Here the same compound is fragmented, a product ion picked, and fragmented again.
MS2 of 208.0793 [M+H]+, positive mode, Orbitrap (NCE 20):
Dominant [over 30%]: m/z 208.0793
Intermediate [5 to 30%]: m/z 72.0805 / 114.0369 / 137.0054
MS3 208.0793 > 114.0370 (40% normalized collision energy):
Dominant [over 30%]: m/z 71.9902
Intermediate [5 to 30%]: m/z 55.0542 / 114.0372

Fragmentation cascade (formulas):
C11H14NOS+ -(C6H6O)-> C5H8NS+
What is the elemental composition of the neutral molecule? C11H13NOS. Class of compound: 1-hydroxy-4-unsubstituted benzenoids. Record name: K-Ras-IN-1. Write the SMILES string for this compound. Oc1ccccc1C(=S)N1CCCC1.
